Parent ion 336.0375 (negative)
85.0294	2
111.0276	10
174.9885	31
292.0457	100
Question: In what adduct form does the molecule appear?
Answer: [M-H]-
Question: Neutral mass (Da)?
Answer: 337.0442
Question: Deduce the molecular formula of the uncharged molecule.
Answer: C15H15NO4S2
Question: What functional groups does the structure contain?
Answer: carboxylic acid, aniline nitrogen, sulfonamide, benzene ring, thiophene
Question: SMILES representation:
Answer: CCc1ccc(S(=O)(=O)N2CC(C(=O)O)c3ccccc32)s1
Question: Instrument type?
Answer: Bruker timsTOF Pro 2
Question: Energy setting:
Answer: 20 eV
Question: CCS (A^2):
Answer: 176.8
